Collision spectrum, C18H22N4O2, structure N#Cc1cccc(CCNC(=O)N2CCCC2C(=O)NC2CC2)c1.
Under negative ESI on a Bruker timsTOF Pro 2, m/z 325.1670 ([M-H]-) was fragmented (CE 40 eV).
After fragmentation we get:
**abundant, above 30% of base peak** 153.1031 [C8H13N2O-]
**less abundant, 5-30%** 125.0718 [C6H9N2O-],151.0874 [C8H11N2O-]
**low abundance, below 5%** 110.0622 [C6H8NO-],116.0505 [C8H6N-],135.0924 [C8H11N2-]
Collision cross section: 190.9
